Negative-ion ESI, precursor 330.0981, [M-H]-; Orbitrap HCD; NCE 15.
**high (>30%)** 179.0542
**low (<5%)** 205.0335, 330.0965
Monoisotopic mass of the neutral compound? 331.1056. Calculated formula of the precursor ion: C13H12F4N5O-. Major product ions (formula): 179.0542 C5H6F3N4-. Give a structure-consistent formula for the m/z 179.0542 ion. C5H6F3N4-. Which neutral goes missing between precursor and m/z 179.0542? C8H6FNO. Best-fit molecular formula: C13H13F4N5O. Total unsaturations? 8. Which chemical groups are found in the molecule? urea; benzene ring; trifluoromethyl; aryl fluoride. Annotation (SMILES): Cc1cccc(NC(=O)NC(C)c2nc(C(F)(F)F)n[nH]2)c1F.
